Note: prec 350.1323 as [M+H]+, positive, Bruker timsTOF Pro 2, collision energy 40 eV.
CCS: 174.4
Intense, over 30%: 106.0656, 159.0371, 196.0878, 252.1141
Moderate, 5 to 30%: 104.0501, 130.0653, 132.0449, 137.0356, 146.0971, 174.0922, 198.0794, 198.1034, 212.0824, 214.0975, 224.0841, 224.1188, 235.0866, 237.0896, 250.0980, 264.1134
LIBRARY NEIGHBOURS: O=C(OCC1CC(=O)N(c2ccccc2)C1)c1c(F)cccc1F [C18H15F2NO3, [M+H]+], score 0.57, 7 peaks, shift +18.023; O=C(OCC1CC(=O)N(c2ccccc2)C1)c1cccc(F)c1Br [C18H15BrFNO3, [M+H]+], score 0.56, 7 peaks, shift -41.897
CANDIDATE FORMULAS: C20H19N3OS (+0.4 ppm), C14H24ClF4NS (-1.1 ppm), C17H17F2N3O3 (+3.5 ppm), C11H22F3N3O4S (-9.4 ppm); 75 CHNOPSFCl formulas within 10 ppm
FORMULA: C17H17F2N3O3
FRAGMENTS: 250.0980 C15H12N3O+, 159.0371 C6H5F2N2O+, 106.0656 C7H8N+
SMILES: Cn1ncc(C(=O)OCC2CC(=O)N(c3ccccc3)C2)c1C(F)F
